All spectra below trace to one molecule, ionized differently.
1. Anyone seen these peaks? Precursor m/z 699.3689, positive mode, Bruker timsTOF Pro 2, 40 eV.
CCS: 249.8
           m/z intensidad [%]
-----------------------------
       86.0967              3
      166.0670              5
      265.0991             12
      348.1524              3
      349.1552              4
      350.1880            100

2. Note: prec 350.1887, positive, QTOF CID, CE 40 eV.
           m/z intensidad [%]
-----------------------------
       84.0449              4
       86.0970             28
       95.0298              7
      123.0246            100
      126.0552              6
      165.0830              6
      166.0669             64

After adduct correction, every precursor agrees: 349.1808 from 699.3689 as [2M+H]+; 349.1814 from 350.1887 as [M+H]+.
{"formula": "C18H24FN3O3", "fragments": "from the [2M+H]+ precursor, 350.1880 C18H25FN3O3+", "smiles": "CC(C)CN1CC(C(=O)NCCNC(=O)c2ccccc2F)CC1=O", "name": "2-fluoro-N-(2-{[1-(2-methylpropyl)-5-oxopyrrolidin-3-yl]formamido}ethyl)benzamide"}
